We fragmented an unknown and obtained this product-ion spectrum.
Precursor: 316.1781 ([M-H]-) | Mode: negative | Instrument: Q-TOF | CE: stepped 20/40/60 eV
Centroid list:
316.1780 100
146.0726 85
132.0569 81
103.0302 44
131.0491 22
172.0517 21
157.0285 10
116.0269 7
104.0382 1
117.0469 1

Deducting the [M-H]- adduct from the precursor gives 316.1781 + 1.0073 = 317.1854 Da.
Taking C16H23N5O2 from the 15 candidates at 10 ppm (+0.6 ppm error, RDBE 8).
Identify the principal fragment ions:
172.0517 C9H6N3O-, loss of C7H16N2O
146.0726 C8H8N3-, loss of C8H14N2O2
132.0569 C7H6N3-, loss of C9H16N2O2
116.0269 C6H2N3-, loss of C10H20N2O2
103.0302 C6H3N2-, loss of C10H19N3O2
Annotation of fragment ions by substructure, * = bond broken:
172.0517 *C(=O)CN(C)c1ccc(C#N)cn1
146.0726 *CN(C)c1ccc(C#N)cn1
132.0569 *N(C)c1ccc(C#N)cn1
116.0269 *N(*)c1ccc(C#N)cn1
Annotation: CC(C)C(NC(=O)CN(C)c1ccc(C#N)cn1)C(=O)N(C)C, C16H23N5O2
